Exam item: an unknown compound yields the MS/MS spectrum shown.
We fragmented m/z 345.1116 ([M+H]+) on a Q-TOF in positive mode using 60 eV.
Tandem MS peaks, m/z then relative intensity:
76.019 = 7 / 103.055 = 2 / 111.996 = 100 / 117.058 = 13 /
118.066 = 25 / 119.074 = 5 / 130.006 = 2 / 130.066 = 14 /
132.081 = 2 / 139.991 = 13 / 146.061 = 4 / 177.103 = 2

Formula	C17H17ClN4O2
Smiles	CN1C(=O)CC(CNC(=O)c2ccc(Cl)cn2)C1c1cccnc1
